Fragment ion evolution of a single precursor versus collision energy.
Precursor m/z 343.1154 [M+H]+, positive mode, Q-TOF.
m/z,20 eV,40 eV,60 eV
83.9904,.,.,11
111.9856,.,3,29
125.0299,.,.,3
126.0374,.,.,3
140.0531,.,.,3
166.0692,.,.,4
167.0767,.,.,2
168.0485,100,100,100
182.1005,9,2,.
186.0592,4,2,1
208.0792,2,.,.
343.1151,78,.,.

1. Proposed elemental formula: C15H22N2O3S2
2. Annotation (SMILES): O=S1(=O)CCC(N(CC=C)C(=O)c2csc(C(C)(C)C)n2)C1
3. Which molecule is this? 2-tert-butyl-N-(1,1-dioxo-1lambda6-thiolan-3-yl)-N-(prop-2-en-1-yl)-1,3-thiazole-4-carboxamide
